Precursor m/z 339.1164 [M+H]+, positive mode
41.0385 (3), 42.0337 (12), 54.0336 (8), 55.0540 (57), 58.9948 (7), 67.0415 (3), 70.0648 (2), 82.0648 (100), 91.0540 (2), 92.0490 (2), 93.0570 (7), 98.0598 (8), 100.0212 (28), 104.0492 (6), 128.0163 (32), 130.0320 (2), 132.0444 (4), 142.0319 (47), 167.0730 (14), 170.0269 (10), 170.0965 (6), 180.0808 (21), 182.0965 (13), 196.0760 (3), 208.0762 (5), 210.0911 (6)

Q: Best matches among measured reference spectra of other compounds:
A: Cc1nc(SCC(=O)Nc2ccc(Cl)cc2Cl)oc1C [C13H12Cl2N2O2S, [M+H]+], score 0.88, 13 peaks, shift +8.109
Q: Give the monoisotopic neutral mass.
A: 338.1089
Q: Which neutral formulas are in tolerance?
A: C19H18N2O2S (+0.7 ppm), C12H18N8S2 (-1.4 ppm), C11H22N4O4S2 (+2.6 ppm), C17H23O3PS (-4.2 ppm), C14H18F4N2OS (+4.5 ppm); 41 CHNOPSFCl formulas within 5 ppm
Q: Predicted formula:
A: C19H18N2O2S
Q: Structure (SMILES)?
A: Cc1nc(SCC(=O)N(c2ccccc2)c2ccccc2)oc1C
Q: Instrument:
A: Orbitrap ID-X
Q: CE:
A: NCE 60%
